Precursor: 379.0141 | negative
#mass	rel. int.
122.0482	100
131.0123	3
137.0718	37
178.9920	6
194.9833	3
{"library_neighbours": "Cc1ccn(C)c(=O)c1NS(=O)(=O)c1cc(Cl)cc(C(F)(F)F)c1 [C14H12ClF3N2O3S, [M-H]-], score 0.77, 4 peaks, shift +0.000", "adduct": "[M-H]-", "candidate_formulas": "C14H12ClF3N2O3S (+1.2 ppm), C11H13ClN4O7S (+5.3 ppm), C22H11ClF2S (-6.4 ppm); 208 CHNOPSFCl formulas within 10 ppm", "formula": "C14H12ClF3N2O3S", "precursor_ion": "C14H11ClF3N2O3S-", "groups": "sulfonamide; benzene ring; pyridine; trifluoromethyl; aryl chloride", "smiles": "n1(C)ccc(C)c(NS(=O)(=O)c2cc(C(F)(F)F)ccc2Cl)c1=O", "instrument": "Bruker timsTOF Pro 2", "collision_energy": "60 eV", "ccs": "174.9"}
